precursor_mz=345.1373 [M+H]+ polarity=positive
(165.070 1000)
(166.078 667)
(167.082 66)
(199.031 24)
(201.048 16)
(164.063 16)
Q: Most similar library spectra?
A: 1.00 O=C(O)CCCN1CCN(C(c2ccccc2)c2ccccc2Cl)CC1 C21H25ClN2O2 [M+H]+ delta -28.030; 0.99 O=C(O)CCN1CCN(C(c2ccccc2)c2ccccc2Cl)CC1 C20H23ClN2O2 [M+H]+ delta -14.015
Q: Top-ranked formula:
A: C19H21ClN2O2
Q: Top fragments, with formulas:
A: 166.078 C13H10+, 165.070 C13H9+
Q: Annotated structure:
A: O=C(O)CN1CCN(C(c2ccccc2)c2ccccc2Cl)CC1
Q: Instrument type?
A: Bruker timsTOF Pro 2
Q: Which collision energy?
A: 60 eV
Q: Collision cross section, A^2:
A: 179.5
